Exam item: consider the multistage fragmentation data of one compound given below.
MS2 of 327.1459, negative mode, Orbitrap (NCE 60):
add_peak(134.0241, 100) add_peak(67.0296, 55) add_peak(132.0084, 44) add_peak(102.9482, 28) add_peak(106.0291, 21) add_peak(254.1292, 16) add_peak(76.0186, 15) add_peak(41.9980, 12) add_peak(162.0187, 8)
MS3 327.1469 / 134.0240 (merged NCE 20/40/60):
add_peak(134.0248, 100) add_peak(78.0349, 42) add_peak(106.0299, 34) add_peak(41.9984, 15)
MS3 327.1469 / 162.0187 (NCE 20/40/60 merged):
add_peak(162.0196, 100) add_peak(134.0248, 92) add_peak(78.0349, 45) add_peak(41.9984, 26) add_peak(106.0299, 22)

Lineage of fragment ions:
C17H19N4O3-, minus C10H15N3O gives C7H4NO2-
C17H19N4O3-, minus C9H15N3 gives C8H4NO3-
Adduct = [M-H]-
Formula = C17H20N4O3
Smiles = O=C(Nc1ccc2c(c1)OCO2)N1CCC(Cn2cccn2)CC1
